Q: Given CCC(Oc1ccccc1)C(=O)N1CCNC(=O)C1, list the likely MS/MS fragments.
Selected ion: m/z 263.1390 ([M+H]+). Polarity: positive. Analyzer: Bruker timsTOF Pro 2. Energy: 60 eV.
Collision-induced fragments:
**weak, up to 5%** 91.054
**medium, 5 to 30%** 112.076 / 107.050 / 101.072 / 79.054 / 72.045 / 71.060 / 70.029 / 69.034
**strong, over 30%** 99.056 / 98.061 / 77.039
CCS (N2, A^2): 161.5
